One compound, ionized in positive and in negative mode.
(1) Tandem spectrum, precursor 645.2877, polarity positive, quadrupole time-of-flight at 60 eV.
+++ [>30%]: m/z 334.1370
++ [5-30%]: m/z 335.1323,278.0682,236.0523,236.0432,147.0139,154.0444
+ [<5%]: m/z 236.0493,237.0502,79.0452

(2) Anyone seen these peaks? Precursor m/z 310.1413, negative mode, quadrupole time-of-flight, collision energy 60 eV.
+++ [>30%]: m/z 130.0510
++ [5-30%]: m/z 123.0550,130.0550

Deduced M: 311.1492 from 645.2877 as [2M+Na]+; 311.1486 from 310.1413 as [M-H]-.
- Molecular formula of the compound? C14H21N3O5
- Major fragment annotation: from the [M-H]- precursor, 130.0510 C5H8NO3-, 123.0550 C6H7N2O-
- Any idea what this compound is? 4-[3-(3-tert-butyl-1,2,4-oxadiazol-5-yl)propanoyl]morpholine-2-carboxylic acid
- Predicted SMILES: CC(C)(C)c1noc(CCC(=O)N2CCOC(C(=O)O)C2)n1
